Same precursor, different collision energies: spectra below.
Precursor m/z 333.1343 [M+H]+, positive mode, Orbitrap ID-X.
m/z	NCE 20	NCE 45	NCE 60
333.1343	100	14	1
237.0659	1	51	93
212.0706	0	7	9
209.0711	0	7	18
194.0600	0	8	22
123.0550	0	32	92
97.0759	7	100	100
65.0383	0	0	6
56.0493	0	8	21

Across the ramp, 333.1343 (C19H17N4O2+) is the base peak at the low end and 97.0759 (C5H9N2+) at the high end.
Which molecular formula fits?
C19H16N4O2
Deduced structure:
Cc1cc(C(=O)Nc2cccc(-c3nc4ccccc4o3)c2)n(C)n1
